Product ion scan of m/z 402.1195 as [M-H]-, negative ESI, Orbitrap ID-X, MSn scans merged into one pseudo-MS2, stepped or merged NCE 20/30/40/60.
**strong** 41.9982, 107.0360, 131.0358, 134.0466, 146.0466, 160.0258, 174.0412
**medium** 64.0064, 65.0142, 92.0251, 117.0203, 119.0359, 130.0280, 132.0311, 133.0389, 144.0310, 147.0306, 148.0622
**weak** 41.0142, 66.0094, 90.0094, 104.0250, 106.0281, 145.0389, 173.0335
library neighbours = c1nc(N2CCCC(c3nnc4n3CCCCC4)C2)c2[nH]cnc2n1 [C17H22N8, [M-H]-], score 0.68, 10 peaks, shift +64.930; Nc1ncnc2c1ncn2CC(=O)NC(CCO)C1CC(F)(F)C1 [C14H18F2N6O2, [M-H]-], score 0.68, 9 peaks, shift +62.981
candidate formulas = C12H23ClFN5O7 (-0.6 ppm), C18H21ClF3N3O2 (-1.6 ppm), C14H22N5O7P (+2.7 ppm), C21H17N5O4 (-3.2 ppm); 72 CHNOPSFCl formulas within 5 ppm
formula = C21H17N5O4
precursor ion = C21H16N5O4-
smiles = O=C(O)Cn1cnc2c(NC(=O)OC(c3ccccc3)c3ccccc3)ncnc21
